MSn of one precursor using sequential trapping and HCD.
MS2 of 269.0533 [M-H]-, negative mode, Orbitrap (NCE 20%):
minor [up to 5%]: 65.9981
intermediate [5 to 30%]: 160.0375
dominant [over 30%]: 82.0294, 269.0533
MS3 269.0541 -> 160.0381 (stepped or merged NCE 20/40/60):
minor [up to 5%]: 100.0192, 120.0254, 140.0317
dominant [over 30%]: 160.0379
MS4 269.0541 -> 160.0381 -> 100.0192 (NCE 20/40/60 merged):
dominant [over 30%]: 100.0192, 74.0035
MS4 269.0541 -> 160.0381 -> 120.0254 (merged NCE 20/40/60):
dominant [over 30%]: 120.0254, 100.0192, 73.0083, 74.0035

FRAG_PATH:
C12H8F3N2O2- -(C5H3NO2)-> C7H5F3N- -(F3H3)-> C7H2N-
C12H8F3N2O2- -(C5H3NO2)-> C7H5F3N- -(F2H2)-> C7H3FN-
Chemical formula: C12H9F3N2O2. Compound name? leflunomide. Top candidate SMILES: Cc1oncc1C(=O)Nc1ccc(C(F)(F)F)cc1.
